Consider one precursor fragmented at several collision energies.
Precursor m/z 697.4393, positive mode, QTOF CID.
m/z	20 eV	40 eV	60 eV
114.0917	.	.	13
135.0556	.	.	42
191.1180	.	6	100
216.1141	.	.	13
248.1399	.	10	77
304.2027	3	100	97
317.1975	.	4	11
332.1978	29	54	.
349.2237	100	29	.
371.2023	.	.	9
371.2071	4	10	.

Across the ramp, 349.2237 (C18H29N4O3+) is the base peak at the low end and 191.1180 (C11H15N2O+) at the high end.
Which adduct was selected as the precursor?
[2M+H]+
Peak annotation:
349.2237 C18H29N4O3+; 332.1978 C18H26N3O3+; 317.1975 C17H25N4O2+; 304.2027 C17H26N3O2+; 248.1399 C13H18N3O2+; 216.1141 C12H14N3O+; 191.1180 C11H15N2O+; 135.0556 C7H7N2O+
Chemical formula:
C18H28N4O3
Predicted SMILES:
COCC1(C(N)=O)CCCN1C(=O)c1cc(C2CC2)n(C(C)(C)C)n1
Structure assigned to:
1-(1-tert-butyl-5-cyclopropyl-1H-pyrazole-3-carbonyl)-2-(methoxymethyl)pyrrolidine-2-carboxamide
